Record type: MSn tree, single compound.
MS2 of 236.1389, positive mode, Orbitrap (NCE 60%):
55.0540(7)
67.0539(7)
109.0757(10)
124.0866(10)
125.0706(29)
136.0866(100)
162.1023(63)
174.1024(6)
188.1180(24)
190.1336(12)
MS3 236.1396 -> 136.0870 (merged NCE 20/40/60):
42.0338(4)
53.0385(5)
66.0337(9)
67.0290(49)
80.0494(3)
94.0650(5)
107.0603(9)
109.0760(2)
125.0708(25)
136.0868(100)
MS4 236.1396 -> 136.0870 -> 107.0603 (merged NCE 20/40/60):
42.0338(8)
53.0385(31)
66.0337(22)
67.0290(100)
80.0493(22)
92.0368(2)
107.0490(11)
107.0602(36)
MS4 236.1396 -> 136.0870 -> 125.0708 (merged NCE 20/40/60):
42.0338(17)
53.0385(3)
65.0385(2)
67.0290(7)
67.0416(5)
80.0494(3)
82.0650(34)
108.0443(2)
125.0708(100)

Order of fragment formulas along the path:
C12H18N3O2+ -(C5H8O2)-> C7H10N3+ -(CH3N)-> C6H7N2+
Q: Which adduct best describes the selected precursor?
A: [M+H]+
Q: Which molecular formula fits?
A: C12H17N3O2
Q: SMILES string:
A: Cc1cc(C)nc(N2CCC(C(=O)O)CC2)n1
